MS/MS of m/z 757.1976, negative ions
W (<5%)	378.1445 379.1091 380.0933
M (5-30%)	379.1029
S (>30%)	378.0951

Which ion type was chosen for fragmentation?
[2M-H]-
What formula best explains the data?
C17H21N3O3S2
Product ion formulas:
378.0951 C17H20N3O3S2-
Which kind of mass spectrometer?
Bruker timsTOF Pro 2
Energy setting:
40 eV
Collision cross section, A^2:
266.0
